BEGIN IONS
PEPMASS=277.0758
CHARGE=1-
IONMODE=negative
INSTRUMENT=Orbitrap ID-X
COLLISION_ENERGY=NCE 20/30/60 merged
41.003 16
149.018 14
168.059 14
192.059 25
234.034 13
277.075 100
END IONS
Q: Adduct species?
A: [M-H]-
Q: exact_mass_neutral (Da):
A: 278.0837
Q: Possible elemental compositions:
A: C7H15ClN8S (+0.7 ppm), C11H16ClFN2O3 (-1.0 ppm), C7H14F4N4OS (+2.3 ppm), C12H14N4O2S (-2.4 ppm), C12H20ClO3P (-2.8 ppm); 18 CHNOPSFCl formulas within 5 ppm
Q: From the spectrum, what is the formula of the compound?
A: C12H14N4O2S
Q: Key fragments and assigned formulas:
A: 234.034 C10H8N3O2S-, 192.059 C9H10N3S-, 168.059 C7H10N3S-, 149.018 C7H5N2S-
Q: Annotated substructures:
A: amide, tertiary amine, thiazole
Q: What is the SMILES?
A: Cc1cc(C(=O)Nc2nc3c(s2)CN(C)CC3)on1
